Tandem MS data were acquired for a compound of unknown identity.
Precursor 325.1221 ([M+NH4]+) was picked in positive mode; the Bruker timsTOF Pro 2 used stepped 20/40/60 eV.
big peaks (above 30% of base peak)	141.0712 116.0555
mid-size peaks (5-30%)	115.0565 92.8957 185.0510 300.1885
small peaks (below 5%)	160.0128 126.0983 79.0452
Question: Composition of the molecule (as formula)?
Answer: C15H17NO4S
Question: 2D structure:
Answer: Cc1ccc2ccccc2c1S(=O)(=O)N(C)C(C)C(=O)O
